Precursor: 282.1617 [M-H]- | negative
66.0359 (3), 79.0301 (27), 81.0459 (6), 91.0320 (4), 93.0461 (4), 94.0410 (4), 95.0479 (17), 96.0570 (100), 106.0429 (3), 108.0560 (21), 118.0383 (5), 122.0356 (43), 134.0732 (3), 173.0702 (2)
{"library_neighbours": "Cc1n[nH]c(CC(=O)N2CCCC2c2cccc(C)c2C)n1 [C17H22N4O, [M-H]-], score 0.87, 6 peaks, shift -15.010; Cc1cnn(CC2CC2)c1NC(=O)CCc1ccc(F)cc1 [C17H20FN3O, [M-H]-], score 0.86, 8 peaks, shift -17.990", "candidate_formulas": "C17H21N3O (+1.8 ppm), C12H21F4N3 (+6.4 ppm), C11H26ClN3O3 (+9.6 ppm); 14 CHNOPSFCl formulas within 10 ppm", "formula": "C17H21N3O", "precursor_ion": "C17H20N3O-", "fragments": "122.0356 C5H4N3O-; 96.0570 C4H6N3-; 79.0301 C4H3N2-", "rdbe": "9", "smiles": "Cc1cnn(CC2CC2)c1NC(=O)CCc1ccccc1", "instrument": "Bruker timsTOF Pro 2", "collision_energy": "60 eV", "ccs": "172.8"}
